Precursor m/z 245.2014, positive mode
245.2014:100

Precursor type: [M+H]+. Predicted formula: C16H24N2. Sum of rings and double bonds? 6. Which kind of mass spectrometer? Orbitrap ID-X. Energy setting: 20% (normalized).
